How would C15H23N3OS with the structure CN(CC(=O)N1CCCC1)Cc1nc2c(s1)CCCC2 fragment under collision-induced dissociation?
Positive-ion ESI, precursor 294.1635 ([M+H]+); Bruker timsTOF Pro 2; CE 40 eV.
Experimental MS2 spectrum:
```text
84.0813: 7 (C5H10N+)
111.0271: 5
152.0536: 100 (C8H10NS+)
155.1189: 3 (C8H15N2O+)
```
